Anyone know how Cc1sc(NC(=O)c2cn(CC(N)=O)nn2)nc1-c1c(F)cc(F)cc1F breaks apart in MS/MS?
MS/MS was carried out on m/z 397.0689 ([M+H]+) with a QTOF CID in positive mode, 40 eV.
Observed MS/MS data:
159.043:10 245.036:100 255.021:9 257.036:29 269.036:15 271.015:32 296.047:20
